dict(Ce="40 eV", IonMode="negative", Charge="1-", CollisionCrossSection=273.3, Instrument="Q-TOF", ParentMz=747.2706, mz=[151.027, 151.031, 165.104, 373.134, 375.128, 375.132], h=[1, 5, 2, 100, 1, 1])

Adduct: [2M-H]-
Formula: C20H23ClN2O3
Rdbe: 10
Groups: carboxylic acid, amide, benzene ring, pyrrolidine, aryl chloride
Smiles: CCn1c(C)cc(C(=O)N2CC(C(=O)O)C(c3ccc(Cl)cc3)C2)c1C
